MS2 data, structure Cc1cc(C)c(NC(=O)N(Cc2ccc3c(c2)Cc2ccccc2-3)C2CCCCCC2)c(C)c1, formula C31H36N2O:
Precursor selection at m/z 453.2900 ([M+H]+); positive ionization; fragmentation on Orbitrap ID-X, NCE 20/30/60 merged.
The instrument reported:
126.128 19
178.078 7
179.086 100
453.291 8
